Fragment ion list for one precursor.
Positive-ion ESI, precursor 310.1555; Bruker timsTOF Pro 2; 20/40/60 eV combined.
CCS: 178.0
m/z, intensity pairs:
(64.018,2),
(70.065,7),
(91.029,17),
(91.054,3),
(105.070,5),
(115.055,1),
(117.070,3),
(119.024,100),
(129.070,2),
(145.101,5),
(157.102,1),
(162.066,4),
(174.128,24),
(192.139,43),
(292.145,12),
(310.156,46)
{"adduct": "[M+H]+", "diagnostic_ions": "91.054 = benzyl/tropylium", "formula": "C18H19N3O2", "name": "4-[(3R,4R)-3-(hydroxymethyl)-4-phenylpiperidine-1-carbonyl]-1H-pyrrole-2-carbonitrile", "smiles": "N#Cc1cc(C(=O)N2CCC(c3ccccc3)C(CO)C2)c[nH]1"}
